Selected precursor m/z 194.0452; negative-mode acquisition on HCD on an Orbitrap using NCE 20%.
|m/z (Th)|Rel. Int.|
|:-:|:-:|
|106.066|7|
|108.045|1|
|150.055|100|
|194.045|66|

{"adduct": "[M-H]-", "formula": "C9H9NO4", "precursor_ion": "C9H8NO4-", "fragments": "150.055 C8H8NO2-; 106.066 C7H8N-", "smiles": "OC(=O)c1c(O)cc(=O)n2c1CCC2"}
